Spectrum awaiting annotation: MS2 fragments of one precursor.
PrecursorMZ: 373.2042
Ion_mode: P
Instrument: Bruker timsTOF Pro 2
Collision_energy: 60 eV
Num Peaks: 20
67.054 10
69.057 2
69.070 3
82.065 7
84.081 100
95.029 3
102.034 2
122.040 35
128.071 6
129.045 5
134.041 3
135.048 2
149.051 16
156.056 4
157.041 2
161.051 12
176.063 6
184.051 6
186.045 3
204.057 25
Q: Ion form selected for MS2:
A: [M+H]+
Q: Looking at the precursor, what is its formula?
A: C20H26FN4O2+
Q: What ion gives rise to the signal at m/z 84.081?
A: C5H10N+
Q: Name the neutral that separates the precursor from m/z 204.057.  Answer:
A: C10H19NO
Q: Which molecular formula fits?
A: C20H25FN4O2
Q: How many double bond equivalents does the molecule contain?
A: 10
Q: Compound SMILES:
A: C(=O)(Nc1cnn(-c2ccccc2F)c1)N1CCC(OC2CCCC2)CC1
